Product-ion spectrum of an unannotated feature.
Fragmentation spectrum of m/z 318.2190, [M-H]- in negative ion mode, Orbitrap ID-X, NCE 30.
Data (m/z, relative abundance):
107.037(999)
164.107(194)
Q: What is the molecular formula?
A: C18H29N3O2
Q: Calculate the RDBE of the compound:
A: 6
Q: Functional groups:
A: tertiary amine, urea, benzene ring, piperidine
Q: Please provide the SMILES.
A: CCCCOc1ccc(NC(=O)NCC2CCN(C)CC2)cc1
